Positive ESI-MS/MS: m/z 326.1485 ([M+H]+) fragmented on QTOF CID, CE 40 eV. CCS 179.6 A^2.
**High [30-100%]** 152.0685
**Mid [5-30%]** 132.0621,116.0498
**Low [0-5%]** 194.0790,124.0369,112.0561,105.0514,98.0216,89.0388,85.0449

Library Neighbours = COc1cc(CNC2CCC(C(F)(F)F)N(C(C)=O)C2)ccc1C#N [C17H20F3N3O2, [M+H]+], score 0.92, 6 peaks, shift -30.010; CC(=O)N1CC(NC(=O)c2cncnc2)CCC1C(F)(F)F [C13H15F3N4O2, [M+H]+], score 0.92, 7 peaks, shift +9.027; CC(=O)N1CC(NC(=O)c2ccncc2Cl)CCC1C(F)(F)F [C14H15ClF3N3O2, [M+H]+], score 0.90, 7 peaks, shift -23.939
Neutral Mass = 325.1402
Candidate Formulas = C11H16FN9O2 (+0.4 ppm), C16H18F3N3O (+3.2 ppm), C10H20F5N3O3 (-3.9 ppm), C12H25Cl2N5O (-7.4 ppm); 38 CHNOPSFCl formulas within 10 ppm
Formula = C16H18F3N3O
Rdbe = 8
Smiles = CC(=O)N1CC(NCc2ccc(C#N)cc2)CCC1C(F)(F)F
